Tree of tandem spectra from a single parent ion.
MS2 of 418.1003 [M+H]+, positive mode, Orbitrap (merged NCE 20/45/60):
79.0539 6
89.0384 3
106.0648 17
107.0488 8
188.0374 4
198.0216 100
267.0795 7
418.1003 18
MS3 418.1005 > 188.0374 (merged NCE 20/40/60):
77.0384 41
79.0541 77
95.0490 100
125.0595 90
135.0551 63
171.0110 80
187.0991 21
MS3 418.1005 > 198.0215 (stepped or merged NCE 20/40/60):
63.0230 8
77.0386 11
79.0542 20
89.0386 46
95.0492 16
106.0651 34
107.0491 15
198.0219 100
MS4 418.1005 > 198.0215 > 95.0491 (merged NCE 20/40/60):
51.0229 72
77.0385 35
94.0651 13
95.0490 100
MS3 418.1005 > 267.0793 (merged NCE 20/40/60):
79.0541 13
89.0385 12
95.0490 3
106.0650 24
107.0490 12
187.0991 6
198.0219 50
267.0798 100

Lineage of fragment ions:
C18H20N5O3S2+ -(C10H12N4S)-> C8H8NO3S+
C18H20N5O3S2+ -(C6H5N3S)-> C12H15N2O3S+
Formula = C18H19N5O3S2
Smiles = Cc1ccc(S(N)(=O)=O)cc1C(=O)N1CCN(c2ncnc3sccc23)CC1
